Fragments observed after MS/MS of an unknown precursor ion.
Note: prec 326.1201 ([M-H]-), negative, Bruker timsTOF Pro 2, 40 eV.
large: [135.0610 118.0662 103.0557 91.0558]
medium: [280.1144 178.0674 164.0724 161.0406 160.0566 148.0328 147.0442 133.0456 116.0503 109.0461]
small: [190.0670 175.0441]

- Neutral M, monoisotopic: 327.1271
- Which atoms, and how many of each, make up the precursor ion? C19H17FNO3-
- What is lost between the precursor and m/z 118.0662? C11H9FO3
- Provide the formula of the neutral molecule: C19H18FNO3
- Groups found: carboxylic acid, amide, benzene ring, aryl fluoride
- Propose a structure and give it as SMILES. O=C(O)C(Cc1ccccc1)NC(=O)C1CC1c1ccc(F)cc1
- Can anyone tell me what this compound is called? (2R)-2-{[2-(4-fluorophenyl)cyclopropyl]formamido}-3-phenylpropanoic acid
